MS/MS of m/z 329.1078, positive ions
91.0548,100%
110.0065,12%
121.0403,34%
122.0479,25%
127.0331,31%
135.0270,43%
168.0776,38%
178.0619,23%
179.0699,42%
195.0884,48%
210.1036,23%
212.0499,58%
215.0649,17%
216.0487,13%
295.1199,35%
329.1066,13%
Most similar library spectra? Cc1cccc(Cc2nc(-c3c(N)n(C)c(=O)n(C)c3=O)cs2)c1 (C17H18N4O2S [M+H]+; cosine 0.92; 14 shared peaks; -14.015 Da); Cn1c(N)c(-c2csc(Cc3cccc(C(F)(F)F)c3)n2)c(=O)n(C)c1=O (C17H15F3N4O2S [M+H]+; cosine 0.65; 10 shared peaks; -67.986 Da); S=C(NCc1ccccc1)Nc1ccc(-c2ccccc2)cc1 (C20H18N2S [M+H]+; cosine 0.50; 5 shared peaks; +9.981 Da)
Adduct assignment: [M+H]+
Mass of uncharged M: 328.0994
Formula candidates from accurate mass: C16H16N4O2S (+3.4 ppm), C8H12F4N8O2 (-4.3 ppm), C9H16F3N6O2P (-5.9 ppm), C11H19F6O2P (-6.6 ppm); 71 CHNOPSFCl formulas within 10 ppm
Best-fit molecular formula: C16H16N4O2S
Major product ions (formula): 122.0479 C6H6N2O+; 121.0403 C6H5N2O+; 91.0548 C7H7+
Marker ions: 91.0548 = benzyl/tropylium
Ring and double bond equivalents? 11
Which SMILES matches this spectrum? Cn1c(N)c(-c2csc(Cc3ccccc3)n2)c(=O)n(C)c1=O
Instrument: Bruker timsTOF Pro 2
Collision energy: 40 eV
Collision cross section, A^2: 174.5
